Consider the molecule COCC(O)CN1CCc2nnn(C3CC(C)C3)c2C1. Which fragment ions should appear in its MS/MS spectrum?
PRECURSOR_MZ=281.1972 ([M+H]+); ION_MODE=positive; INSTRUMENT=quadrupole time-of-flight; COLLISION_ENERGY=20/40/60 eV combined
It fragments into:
           m/z  intensité (%)    attribution
      281.1976            100    C14H25N4O2+
      213.1348             22     C9H17N4O2+
      164.1185             20       C9H14N3+
      137.0825              6        C6H9N4+
      118.0865             27      C5H12NO2+
      109.0770              2
       96.0557             10        C4H6N3+
       86.0600              3        C4H8NO+
       69.0696              3          C5H9+
